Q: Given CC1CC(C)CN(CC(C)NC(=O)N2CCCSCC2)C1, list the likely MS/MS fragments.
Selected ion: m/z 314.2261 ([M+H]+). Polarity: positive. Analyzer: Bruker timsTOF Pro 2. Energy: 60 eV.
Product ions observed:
TALL (>30%):
201.106 [C9H17N2OS+]; 101.043 [C5H9S+]; 143.064 [C6H11N2S+]; 88.023 [C3H6NS+]; 73.012 [C3H5S+]; 115.033 [C4H7N2S+]; 116.017 [C4H6NOS+]; 113.072 [C5H9N2O+]
MEDIUM (5-30%):
154.160 [C10H20N+]; 173.075 [C7H13N2OS+]; 144.048 [C6H10NOS+]; 131.028 [C4H7N2OS+]; 75.027 [C3H7S+]; 116.053 [C5H10NS+]; 127.087 [C6H11N2O+]; 159.059 [C6H11N2OS+]; 145.043 [C5H9N2OS+]; 67.055 [C5H7+]; 84.045 [C4H6NO+]
Collision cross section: 175.4
